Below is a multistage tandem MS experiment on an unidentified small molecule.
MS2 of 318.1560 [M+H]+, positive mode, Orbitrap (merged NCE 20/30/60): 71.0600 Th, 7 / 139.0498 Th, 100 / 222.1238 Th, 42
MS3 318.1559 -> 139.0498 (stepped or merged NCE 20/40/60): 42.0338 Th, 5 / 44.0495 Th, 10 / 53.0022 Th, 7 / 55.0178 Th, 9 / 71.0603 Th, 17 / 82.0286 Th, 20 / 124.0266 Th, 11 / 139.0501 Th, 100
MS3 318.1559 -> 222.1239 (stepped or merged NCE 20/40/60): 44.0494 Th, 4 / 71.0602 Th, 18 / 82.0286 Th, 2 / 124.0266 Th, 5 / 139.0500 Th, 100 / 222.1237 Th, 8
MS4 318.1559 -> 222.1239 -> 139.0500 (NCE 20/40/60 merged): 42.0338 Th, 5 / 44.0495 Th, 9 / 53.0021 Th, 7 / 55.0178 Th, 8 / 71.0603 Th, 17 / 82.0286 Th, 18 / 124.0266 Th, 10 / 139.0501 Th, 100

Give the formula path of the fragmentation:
C15H20N5O3+ -(C9H13N3O)-> C6H7N2O2+
C15H20N5O3+ -(C4H4N2O)-> C11H16N3O2+ -(C5H9N)-> C6H7N2O2+
Q: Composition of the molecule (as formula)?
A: C15H19N5O3
Q: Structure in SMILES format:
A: COc1nn(C)cc1C(=O)N1CCCC(Oc2ccncn2)C1
